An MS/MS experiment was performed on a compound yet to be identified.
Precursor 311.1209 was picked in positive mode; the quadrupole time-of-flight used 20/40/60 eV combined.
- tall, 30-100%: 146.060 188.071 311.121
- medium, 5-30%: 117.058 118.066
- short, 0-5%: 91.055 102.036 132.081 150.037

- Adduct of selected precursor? [M+H]+
- Neutral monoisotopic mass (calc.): 310.1129
- Write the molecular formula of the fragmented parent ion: C15H17F2N2O3+
- Assigned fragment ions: 146.060 C9H8NO+; 118.066 C8H8N+; 91.055 C4H8FO+
- Any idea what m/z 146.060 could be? C9H8NO+
- m/z 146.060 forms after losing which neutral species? C6H9F2NO2
- Which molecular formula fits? C15H16F2N2O3
- How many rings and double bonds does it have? 8
- Which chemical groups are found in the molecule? amide; benzene ring
- SMILES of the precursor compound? CC(=O)N1CCc2cc(C(=O)N3CC(OC(F)F)C3)ccc21
